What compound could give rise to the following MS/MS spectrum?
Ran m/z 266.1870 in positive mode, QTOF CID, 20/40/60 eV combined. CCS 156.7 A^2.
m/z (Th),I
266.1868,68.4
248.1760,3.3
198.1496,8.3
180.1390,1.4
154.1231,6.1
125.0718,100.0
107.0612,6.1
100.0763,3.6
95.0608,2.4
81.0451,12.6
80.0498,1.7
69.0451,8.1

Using [M+H]+, the arithmetic 266.1870 - 1.0073 gives 265.1797 Da for M.
Entry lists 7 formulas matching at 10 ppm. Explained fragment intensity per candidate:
C14H23N3O2 +2.6 ppm, 100%
C12H28NO3P -3.6 ppm, 74%
C7H20FN9O +8.4 ppm, 20%
In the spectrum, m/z 69.0451 is attributed to C3H5N2+ from C14H23N3O2, which C12H28NO3P cannot reproduce.
Since C14H23N3O2 explains more fragment intensity than any rival, it was chosen (+2.6 ppm, RDBE 5).
How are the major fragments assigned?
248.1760 C14H22N3O+, loss of water (H2O)
198.1496 C11H20NO2+, loss of C3H4N2
154.1231 C9H16NO+, loss of C5H8N2O
125.0718 C6H9N2O+, loss of C8H15NO
107.0612 C6H7N2+, loss of C8H17NO2
100.0763 C5H10NO+, loss of C9H14N2O; methylene-morpholinium
81.0451 C4H5N2+, loss of C10H19NO2
69.0451 C3H5N2+, loss of C11H19NO2
Possible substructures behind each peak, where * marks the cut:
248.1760 *C(CN1CCOC2CCCCC21)Cn1cccn1
198.1496 *CC(O)CN1CCOC2CCCCC21
154.1231 *CN1CCOC2CCCCC21
125.0718 *CC(O)Cn1cccn1
The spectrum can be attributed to 1-(octahydro-2H-1,4-benzoxazin-4-yl)-3-(1H-pyrazol-1-yl)propan-2-ol, C14H23N3O2, OC(CN1CCOC2CCCCC21)Cn1cccn1.
